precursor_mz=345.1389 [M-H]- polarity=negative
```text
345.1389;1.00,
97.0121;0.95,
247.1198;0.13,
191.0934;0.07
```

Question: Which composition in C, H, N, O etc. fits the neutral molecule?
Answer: C17H22N4O2S
Question: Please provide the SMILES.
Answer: COc1nc(C)cc(N2CCC(NC(=O)c3ccc(C)s3)CC2)n1
Question: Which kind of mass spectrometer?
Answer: Bruker timsTOF Pro 2
Question: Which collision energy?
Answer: stepped 20/40/60 eV
Question: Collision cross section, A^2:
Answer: 193.9
